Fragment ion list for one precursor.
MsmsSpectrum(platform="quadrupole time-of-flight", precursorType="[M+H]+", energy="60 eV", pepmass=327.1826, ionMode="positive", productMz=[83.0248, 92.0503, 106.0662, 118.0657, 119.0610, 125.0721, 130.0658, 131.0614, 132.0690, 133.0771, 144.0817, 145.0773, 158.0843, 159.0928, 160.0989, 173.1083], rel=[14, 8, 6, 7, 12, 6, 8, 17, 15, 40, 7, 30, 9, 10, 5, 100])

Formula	C18H22N4O2
Smiles	Cc1noc(CCCC(=O)N2CCN(C3CC3)c3ccccc32)n1
